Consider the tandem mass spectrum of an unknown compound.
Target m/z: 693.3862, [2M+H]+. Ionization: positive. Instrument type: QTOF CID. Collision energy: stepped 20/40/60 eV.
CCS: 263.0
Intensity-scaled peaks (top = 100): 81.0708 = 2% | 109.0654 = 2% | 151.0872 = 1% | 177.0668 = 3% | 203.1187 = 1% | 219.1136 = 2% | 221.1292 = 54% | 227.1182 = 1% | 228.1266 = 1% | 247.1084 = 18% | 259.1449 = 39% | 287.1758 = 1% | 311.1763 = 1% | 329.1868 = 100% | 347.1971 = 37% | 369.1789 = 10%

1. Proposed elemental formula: C19H26N2O4
2. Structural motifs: amide; lactam; alcohol; benzene ring
3. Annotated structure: CN1C(=O)C(C)(C)COc2ccc(NC(=O)CC3(O)CCCC3)cc21
